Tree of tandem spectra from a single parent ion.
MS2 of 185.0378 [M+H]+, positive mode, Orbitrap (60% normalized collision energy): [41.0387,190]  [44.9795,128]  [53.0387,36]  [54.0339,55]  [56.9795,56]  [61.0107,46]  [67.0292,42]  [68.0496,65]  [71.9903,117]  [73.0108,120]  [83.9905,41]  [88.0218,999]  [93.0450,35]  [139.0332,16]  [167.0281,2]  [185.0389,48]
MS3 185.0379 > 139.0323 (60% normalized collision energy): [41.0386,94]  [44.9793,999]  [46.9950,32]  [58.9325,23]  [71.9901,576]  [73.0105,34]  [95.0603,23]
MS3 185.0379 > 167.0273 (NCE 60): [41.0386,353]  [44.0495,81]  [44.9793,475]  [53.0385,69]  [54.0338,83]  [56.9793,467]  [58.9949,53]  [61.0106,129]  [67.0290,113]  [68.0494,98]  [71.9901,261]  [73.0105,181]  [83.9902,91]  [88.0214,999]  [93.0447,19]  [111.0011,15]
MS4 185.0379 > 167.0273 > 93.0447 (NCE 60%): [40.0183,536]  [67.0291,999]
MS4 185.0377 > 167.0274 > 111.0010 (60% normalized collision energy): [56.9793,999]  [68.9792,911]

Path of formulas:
C7H9N2O2S+ -(CH2O2)-> C6H7N2S+
C7H9N2O2S+ -(H2O)-> C7H7N2OS+ -(C3H4O)-> C4H3N2S+
formula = C7H8N2O2S
smiles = O=C(O)c1csc(NC2CC2)n1
